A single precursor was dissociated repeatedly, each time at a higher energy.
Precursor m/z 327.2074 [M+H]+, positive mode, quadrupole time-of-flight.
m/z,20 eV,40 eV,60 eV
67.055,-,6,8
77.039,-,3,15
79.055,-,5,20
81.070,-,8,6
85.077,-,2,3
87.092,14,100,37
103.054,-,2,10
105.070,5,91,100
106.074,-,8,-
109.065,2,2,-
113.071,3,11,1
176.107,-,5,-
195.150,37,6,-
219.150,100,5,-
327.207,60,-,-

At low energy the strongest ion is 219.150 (C13H19N2O+), but at high energy 105.070 (C8H9+) outgrows it.
1. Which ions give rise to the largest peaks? 219.150 C13H19N2O+, 195.150 C11H19N2O+, 113.071 C5H9N2O+, 105.070 C8H9+, 87.092 C4H11N2+, 79.055 C6H7+, 77.039 C6H5+
2. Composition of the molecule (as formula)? C20H26N2O2
3. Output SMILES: Cc1ccc(CC(=O)N2CCN(C(=O)CC3C=CCC3)CC2)cc1
4. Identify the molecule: 2-(cyclopent-2-en-1-yl)-1-{4-[2-(4-methylphenyl)acetyl]piperazin-1-yl}ethan-1-one
